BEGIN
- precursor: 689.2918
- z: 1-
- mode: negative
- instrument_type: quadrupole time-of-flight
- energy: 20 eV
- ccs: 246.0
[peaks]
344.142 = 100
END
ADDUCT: [2M-H]-
NEUTRAL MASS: 345.1489
FORMULA: C18H20FN3O3
